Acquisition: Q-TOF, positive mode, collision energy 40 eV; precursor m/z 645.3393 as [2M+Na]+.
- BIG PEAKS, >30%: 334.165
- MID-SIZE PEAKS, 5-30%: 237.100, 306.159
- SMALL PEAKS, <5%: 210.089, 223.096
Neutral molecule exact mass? 311.1746
Elemental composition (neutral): C17H21N5O
Formula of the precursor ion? C34H42N10NaO2+
Functional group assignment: amide, benzene ring
Q: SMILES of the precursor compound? O=C(NC1(c2nnn(CC3CC3)n2)CCCC1)c1ccccc1
